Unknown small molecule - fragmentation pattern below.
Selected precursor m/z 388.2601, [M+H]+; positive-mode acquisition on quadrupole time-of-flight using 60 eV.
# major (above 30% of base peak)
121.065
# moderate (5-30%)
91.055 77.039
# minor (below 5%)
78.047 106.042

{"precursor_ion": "C22H34N3O3+", "fragments": "121.065 C8H9O+, 91.055 C7H7+, 78.047 C6H6+, 77.039 C6H5+", "formula": "C22H33N3O3", "rdbe": "8", "smiles": "CCCC(=O)N1CCCC1C(=O)N1CCCN(Cc2ccc(OC)cc2)CC1"}
